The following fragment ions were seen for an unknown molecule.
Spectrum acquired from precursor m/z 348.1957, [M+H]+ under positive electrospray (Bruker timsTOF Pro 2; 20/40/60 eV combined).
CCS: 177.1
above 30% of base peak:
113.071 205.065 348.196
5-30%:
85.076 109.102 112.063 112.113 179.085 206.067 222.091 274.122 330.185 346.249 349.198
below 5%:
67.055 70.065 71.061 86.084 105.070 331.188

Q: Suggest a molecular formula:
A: C15H29N3O4S
Q: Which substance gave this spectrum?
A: 4-(ethanesulfonyl)-N-(2,2,5,5-tetramethyloxolan-3-yl)piperazine-1-carboxamide
Q: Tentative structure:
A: CCS(=O)(=O)N1CCN(C(=O)NC2CC(C)(C)OC2(C)C)CC1
